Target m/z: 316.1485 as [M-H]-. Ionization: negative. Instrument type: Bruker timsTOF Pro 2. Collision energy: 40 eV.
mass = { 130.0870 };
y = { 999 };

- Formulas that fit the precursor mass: C15H25FNO3P (+0.5 ppm), C14H21F2N3O3 (+2.1 ppm), C14H24FN3O2S (-4.9 ppm), C8H24ClN7O4 (-6.5 ppm), C16H28ClNOS (-7.1 ppm); 31 CHNOPSFCl formulas within 10 ppm
- Proposed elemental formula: C14H21F2N3O3
- What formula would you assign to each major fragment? 130.0870 C6H12NO2-
- What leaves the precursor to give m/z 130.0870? C8H8F2N2O
- Elucidated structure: CCCC(C)(NC(=O)Cc1c(C)nn(C(F)F)c1C)C(=O)O
